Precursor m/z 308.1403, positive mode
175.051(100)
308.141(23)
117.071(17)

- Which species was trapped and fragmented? [M+H]+
- Formula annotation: C18H17N3O2
- Determine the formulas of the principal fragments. 175.051 C9H7N2O2+; 117.071 C9H9+
- Canonical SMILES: Cn1c(=O)[nH]c2ccc(C(=O)NCC3Cc4ccccc43)cc21
- Library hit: N-({bicyclo[4.2.0]octa-1,3,5-trien-7-yl}methyl)-3-methyl-2-oxo-2,3-dihydro-1H-1,3-benzodiazole-5-carboxamide
- MS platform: Bruker timsTOF Pro 2
- Energy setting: 20 eV
- CCS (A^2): 174.5
